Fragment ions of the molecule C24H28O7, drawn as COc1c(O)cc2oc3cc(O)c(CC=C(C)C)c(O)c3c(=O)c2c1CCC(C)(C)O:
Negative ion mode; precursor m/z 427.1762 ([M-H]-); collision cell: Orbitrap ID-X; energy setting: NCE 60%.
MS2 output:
ions <- data.frame(mzs = c(256.036, 283.024, 296.032, 297.039, 309.039, 311.055, 311.091, 325.107, 339.086, 353.102, 369.096, 395.148, 397.127),
  intensities = c(6, 13, 5, 15, 6, 5, 64, 15, 67, 100, 9, 22, 8))
